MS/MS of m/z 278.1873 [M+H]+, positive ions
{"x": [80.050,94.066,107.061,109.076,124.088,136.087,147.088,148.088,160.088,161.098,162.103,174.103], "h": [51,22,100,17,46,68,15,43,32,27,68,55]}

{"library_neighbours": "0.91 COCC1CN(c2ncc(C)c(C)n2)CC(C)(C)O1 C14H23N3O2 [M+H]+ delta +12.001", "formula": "C15H23N3O2", "smiles": "Cc1cnc(N2CC(C)(C)OC3(CCOC3)C2)nc1C", "instrument": "Bruker timsTOF Pro 2", "collision_energy": "60 eV", "ccs": "166.4"}
